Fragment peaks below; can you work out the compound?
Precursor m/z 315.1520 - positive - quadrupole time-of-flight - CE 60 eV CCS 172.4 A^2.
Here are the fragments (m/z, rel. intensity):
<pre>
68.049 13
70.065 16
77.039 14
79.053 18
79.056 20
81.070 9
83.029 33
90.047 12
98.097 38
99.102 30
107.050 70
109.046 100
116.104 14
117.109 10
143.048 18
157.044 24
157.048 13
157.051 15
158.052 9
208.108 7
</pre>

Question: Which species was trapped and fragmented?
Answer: [M+H]+
Question: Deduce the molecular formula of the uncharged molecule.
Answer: C15H20F2N2O3
Question: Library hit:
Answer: N-{[3-(difluoromethoxy)phenyl]methyl}-2,6-dimethylmorpholine-4-carboxamide
Question: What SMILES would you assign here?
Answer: CC1CN(C(=O)NCc2cccc(OC(F)F)c2)CC(C)O1
